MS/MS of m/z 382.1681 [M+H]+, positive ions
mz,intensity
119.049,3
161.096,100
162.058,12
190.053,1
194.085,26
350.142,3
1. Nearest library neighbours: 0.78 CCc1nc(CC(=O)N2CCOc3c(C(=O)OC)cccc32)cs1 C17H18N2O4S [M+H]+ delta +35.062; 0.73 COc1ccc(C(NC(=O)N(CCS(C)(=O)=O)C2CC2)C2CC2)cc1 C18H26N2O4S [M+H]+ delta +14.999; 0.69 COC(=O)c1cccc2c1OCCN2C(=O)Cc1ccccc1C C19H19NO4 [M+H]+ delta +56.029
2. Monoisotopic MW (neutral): 381.1610
3. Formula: C19H27NO5S
4. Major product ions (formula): 350.142 C18H24NO4S+; 194.085 C7H16NO3S+; 162.058 C6H12NO2S+; 161.096 C11H13O+; 119.049 C8H7O+
5. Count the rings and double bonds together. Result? 7
6. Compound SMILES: COCCN(C(=O)C1CC(C)(C)Oc2ccccc21)C1CCS(=O)(=O)C1
7. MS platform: Orbitrap ID-X
8. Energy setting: NCE 30
